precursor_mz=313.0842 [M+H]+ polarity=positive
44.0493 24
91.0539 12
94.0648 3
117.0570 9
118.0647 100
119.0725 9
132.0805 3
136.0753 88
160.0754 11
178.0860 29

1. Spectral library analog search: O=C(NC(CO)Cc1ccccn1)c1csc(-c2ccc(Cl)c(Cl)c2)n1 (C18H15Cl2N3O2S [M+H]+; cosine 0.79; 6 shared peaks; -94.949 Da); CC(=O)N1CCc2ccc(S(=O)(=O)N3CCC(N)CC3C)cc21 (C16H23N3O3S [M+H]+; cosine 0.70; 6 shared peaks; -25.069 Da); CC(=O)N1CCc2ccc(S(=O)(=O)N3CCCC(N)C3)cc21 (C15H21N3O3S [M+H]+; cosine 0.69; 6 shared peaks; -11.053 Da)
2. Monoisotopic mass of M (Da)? 312.0780
3. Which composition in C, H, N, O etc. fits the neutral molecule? C13H16N2O5S
4. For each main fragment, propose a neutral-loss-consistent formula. 160.0754 C10H10NO+, 119.0725 C8H9N+, 118.0647 C8H8N+, 117.0570 C8H7N+, 91.0539 C7H7+, 44.0493 C2H6N+
5. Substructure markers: 91.0539 = benzyl/tropylium
6. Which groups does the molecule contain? carboxylic acid, amide, sulfonamide, benzene ring
7. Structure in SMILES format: CC(=O)N1CCc2ccc(S(=O)(=O)N(C)CC(=O)O)cc21
8. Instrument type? Orbitrap ID-X
9. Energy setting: 60% (normalized)
